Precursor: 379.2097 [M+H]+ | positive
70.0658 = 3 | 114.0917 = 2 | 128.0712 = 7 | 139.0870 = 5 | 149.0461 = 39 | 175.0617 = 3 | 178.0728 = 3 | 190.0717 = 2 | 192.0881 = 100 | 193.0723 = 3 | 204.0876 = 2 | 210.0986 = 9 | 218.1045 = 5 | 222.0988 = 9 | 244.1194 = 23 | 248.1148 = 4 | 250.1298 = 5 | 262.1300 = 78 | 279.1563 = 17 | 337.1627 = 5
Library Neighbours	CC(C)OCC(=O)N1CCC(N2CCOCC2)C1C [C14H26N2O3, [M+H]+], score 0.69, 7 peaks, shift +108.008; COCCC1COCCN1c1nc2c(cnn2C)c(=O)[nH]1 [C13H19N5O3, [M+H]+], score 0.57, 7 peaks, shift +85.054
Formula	C17H26N6O4
Smiles	CC(C)OCC(=O)NCC1(C)CN(c2nc3c(cnn3C)c(=O)[nH]2)CCO1
Instrument	Bruker timsTOF Pro 2
Collision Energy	40 eV
Ccs	195.5
